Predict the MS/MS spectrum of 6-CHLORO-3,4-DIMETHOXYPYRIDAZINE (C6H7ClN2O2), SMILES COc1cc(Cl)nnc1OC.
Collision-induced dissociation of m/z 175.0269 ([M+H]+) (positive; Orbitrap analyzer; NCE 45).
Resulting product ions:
50.014 40
68.013 100
72.044 12
103.989 17
118.005 33
125.034 17 C5H5N2O2+
131.000 37 C4H4ClN2O+
132.008 18 C4H5ClN2O+
147.032 13 C5H8ClN2O+
158.995 13 C5H4ClN2O2+
175.027 30 C6H8ClN2O2+
